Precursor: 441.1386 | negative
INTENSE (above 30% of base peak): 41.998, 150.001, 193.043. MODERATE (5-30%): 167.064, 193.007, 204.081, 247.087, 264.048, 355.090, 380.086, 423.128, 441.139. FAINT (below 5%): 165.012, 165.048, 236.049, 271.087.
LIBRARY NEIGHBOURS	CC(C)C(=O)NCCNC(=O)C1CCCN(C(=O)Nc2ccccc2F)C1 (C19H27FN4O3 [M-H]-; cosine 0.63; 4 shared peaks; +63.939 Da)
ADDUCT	[M-H]-
CANDIDATE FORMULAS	C25H22N4O2S (-1.1 ppm), C16H30F4O5S2 (-2.7 ppm), C14H24F2N6O6S (+2.9 ppm), C12H26F3N4O8P (+4.2 ppm); 128 CHNOPSFCl formulas within 5 ppm
FORMULA	C25H22N4O2S
FRAGMENTS	423.128 C25H19N4OS-, 380.086 C23H14N3OS-, 355.090 C22H15N2OS-, 247.087 C16H11N2O-, 193.043 C9H9N2OS-, 167.064 C8H11N2S-, 150.001 C7H4NOS-, 41.998 CNO-
SMILES	CN1CCc2c(sc(NC(=O)c3cc(-c4ccccc4)nc4ccccc34)c2C(N)=O)C1
INSTRUMENT	Orbitrap ID-X
COLLISION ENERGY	NCE 45
